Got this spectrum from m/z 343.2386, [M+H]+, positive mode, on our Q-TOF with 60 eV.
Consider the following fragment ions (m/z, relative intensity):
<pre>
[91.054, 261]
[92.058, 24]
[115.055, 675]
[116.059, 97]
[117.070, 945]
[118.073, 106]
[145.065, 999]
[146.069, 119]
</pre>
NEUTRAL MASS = 342.2307
FORMULA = C21H30N2O2
GROUPS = amide, tertiary amine, benzene ring, piperidine, morpholine
SMILES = O=C(c1ccc2c(c1)CCC2)N1CCC(CCN2CCOCC2)CC1
